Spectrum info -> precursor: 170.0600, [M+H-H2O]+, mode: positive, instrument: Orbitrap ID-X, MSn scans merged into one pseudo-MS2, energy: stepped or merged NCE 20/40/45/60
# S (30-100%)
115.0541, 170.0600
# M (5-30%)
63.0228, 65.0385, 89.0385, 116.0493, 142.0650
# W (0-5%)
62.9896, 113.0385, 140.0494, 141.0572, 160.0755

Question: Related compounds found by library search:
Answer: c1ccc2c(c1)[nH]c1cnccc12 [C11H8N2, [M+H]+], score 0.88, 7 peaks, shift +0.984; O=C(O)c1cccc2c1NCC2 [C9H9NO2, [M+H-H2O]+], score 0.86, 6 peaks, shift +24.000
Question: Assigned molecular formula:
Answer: C11H9NO2
Question: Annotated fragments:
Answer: 142.0650 C10H8N+; 141.0572 C10H7N+; 140.0494 C10H6N+
Question: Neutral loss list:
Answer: CO (carbon monoxide) to 142.0650, CH2O (formaldehyde) to 140.0494
Question: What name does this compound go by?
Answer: 2-methylquinoline-8-carboxylic Acid
Question: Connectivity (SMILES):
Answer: Cc1ccc2cccc(C(=O)O)c2n1
